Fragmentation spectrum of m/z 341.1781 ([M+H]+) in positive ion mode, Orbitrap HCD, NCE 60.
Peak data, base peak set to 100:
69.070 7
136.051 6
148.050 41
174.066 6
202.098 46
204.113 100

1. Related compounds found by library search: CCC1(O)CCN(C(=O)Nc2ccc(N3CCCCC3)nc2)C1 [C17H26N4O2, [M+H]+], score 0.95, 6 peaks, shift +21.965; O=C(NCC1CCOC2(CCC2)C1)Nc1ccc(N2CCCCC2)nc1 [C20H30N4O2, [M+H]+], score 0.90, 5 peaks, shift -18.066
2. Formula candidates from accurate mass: C16H22F2N4O2 (-0.8 ppm), C11H22F6N4O (+3.1 ppm), C19H24N4S (-4.0 ppm); 23 CHNOPSFCl formulas within 5 ppm
3. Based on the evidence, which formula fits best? C16H22F2N4O2
4. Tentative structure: O=C(Nc1ccc(N2CCCCC2)nc1)N1CCOCC(F)(F)C1
